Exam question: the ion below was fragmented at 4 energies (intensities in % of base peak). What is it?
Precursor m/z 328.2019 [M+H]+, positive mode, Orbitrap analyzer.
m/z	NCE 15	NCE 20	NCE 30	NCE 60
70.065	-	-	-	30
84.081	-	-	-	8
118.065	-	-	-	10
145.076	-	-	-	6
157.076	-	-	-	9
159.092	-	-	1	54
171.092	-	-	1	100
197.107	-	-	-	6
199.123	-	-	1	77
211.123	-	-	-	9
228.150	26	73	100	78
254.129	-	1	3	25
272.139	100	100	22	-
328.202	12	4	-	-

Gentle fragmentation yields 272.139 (C15H18N3O2+) as the main ion, while stronger fragmentation makes 171.092 (C11H11N2+) the main ion.
FORMULA	C19H25N3O2
SMILES	CC(C)(C)OC(=O)N1CCCC(c2ncc(-c3ccccc3)[nH]2)C1
